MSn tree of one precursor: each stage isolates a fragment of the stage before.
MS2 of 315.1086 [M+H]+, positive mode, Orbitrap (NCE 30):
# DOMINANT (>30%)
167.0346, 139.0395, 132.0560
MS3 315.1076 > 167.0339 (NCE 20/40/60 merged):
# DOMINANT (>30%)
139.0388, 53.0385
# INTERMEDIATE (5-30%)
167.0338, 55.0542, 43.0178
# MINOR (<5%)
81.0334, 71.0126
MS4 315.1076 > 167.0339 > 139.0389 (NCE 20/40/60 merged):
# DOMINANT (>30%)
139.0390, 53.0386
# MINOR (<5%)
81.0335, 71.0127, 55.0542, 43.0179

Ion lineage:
C15H15N4O4+ -(C7H8N4)-> C8H7O4+ -(CO)-> C7H7O3+
- Composition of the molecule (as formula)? C15H14N4O4
- Structure, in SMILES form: c1c(C)occ(OCC(=O)NCc2nnc3ccccn23)c1=O
- Best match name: 2-[(6-methyl-4-oxo-4H-pyran-3-yl)oxy]-N-([1,2,4]triazolo[4,3-a]pyridin-3-ylmethyl)acetamide
